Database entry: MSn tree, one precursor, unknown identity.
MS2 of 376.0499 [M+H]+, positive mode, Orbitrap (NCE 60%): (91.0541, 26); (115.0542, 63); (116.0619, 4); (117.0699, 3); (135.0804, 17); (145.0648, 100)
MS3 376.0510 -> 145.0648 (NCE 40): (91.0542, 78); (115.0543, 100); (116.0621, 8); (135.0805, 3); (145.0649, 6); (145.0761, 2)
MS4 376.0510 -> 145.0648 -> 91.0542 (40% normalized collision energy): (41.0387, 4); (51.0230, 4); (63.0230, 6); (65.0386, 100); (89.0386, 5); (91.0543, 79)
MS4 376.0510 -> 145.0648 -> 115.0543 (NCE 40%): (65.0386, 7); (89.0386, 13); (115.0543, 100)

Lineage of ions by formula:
C19H16Cl2NO3+ -(C9H7Cl2NO2)-> C10H9O+ -(C3H2O)-> C7H7+
C19H16Cl2NO3+ -(C9H7Cl2NO2)-> C10H9O+ -(CH2O)-> C9H7+
formula	C19H15Cl2NO3
smiles	O=C(CC1(O)C(=O)Nc2c(Cl)ccc(Cl)c21)c1ccc(C2CC2)cc1
